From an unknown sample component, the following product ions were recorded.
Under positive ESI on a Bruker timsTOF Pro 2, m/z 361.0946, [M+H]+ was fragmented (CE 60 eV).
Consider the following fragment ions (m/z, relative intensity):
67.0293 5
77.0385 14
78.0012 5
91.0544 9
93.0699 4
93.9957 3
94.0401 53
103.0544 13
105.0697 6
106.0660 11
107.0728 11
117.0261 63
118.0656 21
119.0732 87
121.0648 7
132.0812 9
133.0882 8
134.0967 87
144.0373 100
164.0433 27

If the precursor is [M+H]+, then M = 361.0946 - 1.0073 = 360.0873 Da.
Note: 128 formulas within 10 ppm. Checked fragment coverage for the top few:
C14H15F3N4O2S +1.5 ppm, 100%
C12H12N10O2S +2.2 ppm, 100%
C13H14F2N4O6 -2.3 ppm, 100%
The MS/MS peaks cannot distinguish C14H15F3N4O2S from C12H12N10O2S. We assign C14H15F3N4O2S (+1.5 ppm error, RDBE 8).
Proposed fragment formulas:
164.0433 C5H5F3N3+, loss of C9H11NO2S
144.0373 C5H4F2N3+, loss of C9H12FNO2S
118.0656 C8H8N+, loss of C6H8F3N3O2S
94.0401 C4H4N3+, loss of C10H12F3NO2S
77.0385 C6H5+, loss of C8H11F3N4O2S; phenyl
Structural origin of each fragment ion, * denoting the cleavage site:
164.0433 *Nc1nccc(C(F)(F)F)n1
118.0656 *NC(C)c1ccc(*)cc1
94.0401 *Nc1nccc(*)n1
77.0385 *c1ccc(*)cc1
The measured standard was N-methyl-4-(1-{[4-(trifluoromethyl)pyrimidin-2-yl]amino}ethyl)benzene-1-sulfonamide (C14H15F3N4O2S), SMILES CNS(=O)(=O)c1ccc(C(C)Nc2nccc(C(F)(F)F)n2)cc1.
